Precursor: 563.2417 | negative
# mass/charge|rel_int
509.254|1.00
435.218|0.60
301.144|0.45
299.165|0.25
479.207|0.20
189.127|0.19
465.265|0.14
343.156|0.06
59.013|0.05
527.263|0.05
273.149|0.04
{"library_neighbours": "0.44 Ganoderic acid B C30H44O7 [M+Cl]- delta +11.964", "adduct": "[M+Cl]-", "neutral_mass": "528.2723", "formula": "C30H40O8", "class": "Lipids and lipid-like molecules / Steroids and steroid derivatives", "groups": "carboxylic acid; ketone; alcohol; steroid-type tetracycle", "smiles": "CC(CC(=O)CC(C)C1CC(=O)C2(C)C3=C(C(=O)C(O)C12C)C1(C)CCC(=O)C(C)(C)C1CC3=O)C(=O)O", "name": "Deacetyl ganoderic acid F", "instrument": "Orbitrap ID-X, MSn scans merged into one pseudo-MS2", "collision_energy": "NCE 15/20/40/60 merged"}
